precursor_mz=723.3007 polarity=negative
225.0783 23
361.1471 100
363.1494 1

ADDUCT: [2M-H]-
FORMULA: C21H19FN4O
FRAGMENTS: 361.1471 C21H18FN4O-, 225.0783 C12H9N4O-
RDBE: 14
SMILES: O=C(Nc1cccc(-c2nc(C3CC3)n[nH]2)c1)C1(c2cccc(F)c2)CC1
INSTRUMENT: Bruker timsTOF Pro 2
COLLISION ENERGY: 20/40/60 eV combined
CCS: 265.8
